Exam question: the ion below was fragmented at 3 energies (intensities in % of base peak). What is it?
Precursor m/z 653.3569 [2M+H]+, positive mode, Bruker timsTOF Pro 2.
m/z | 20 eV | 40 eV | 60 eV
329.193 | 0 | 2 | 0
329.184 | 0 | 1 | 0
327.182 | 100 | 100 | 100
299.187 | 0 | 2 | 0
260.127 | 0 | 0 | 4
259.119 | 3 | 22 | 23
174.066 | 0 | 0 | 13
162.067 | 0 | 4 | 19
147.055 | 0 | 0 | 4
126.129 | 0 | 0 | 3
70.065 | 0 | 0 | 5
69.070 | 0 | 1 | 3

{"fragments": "327.182 C18H23N4O2+, 259.119 C13H15N4O2+, 174.066 C9H8N3O+, 162.067 C8H8N3O+", "formula": "C18H22N4O2", "smiles": "CC(C1CC1)N(C(=O)COc1cccc(-n2cncn2)c1)C1CC1", "name": "N-cyclopropyl-N-(1-cyclopropylethyl)-2-[3-(1H-1,2,4-triazol-1-yl)phenoxy]acetamide"}
